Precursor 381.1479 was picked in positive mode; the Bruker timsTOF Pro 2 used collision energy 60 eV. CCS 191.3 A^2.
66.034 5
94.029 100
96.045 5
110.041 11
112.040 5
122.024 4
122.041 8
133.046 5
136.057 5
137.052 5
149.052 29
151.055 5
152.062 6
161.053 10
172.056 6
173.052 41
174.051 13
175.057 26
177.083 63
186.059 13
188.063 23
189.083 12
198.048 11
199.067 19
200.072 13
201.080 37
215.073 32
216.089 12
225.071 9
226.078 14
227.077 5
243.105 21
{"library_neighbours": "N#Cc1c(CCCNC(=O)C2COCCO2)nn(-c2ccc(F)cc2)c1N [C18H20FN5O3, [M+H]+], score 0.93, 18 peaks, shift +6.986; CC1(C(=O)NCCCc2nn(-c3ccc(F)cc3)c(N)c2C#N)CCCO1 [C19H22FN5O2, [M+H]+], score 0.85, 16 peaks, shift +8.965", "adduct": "[M+H]+", "neutral_mass": "380.1397", "candidate_formulas": "C17H30FO2PS2 (-0.7 ppm), C18H21F5O3 (-1.2 ppm), C19H17FN6O2 (+2.4 ppm), C15H22F2N2O7 (+2.9 ppm), C13H19F3N6O4 (-3.6 ppm); 119 CHNOPSFCl formulas within 10 ppm", "formula": "C19H17FN6O2", "precursor_ion": "C19H18FN6O2+", "fragments": "215.073 C11H8FN4+; 173.052 C10H6FN2+; 94.029 C5H4NO+", "smiles": "N#Cc1c(CCCNC(=O)c2ncccc2O)nn(-c2ccc(F)cc2)c1N"}
